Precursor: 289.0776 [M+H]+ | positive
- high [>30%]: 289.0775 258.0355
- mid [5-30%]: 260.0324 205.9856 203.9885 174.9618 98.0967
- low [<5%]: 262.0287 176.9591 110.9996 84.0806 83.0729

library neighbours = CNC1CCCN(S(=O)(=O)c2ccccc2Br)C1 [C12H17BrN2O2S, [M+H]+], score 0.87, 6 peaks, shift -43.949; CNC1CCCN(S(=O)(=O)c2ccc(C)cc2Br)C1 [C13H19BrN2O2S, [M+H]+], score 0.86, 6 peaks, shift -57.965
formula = C12H17ClN2O2S
smiles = CNCC1CCCN1S(=O)(=O)c1cccc(Cl)c1
instrument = Bruker timsTOF Pro 2
collision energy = 20 eV
ccs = 164.1
